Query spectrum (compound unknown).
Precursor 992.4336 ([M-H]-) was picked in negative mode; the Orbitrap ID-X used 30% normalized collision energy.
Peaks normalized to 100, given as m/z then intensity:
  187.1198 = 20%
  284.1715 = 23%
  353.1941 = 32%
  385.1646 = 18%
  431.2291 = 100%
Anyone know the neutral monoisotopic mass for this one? 993.4412
Determine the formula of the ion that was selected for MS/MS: C43H66N11O12S2-
Product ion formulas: 187.1198 C7H15N4O2-
What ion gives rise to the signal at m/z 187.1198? C7H15N4O2-
Which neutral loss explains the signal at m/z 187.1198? C36H51N7O10S2
Identify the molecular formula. C43H67N11O12S2
How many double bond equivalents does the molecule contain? 16
Assign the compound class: Organic acids and derivatives > Carboxylic acids and derivatives > Amino acids, peptides, and analogues
Natural-product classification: Amino acids and Peptides > Oligopeptides
Contained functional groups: amide, lactam, alcohol, primary amine, benzene ring, pyrrolidine
Resolved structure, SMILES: CCOc1ccc(CC2NC(=O)CCSSCC(C(=O)N3CCCC3C(=O)NC(CCCN)C(=O)NCC(N)=O)NC(=O)C(CC(N)=O)NC(=O)C(C(C)O)NC(=O)C(C(C)CC)NC2=O)cc1
What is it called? Atosiban
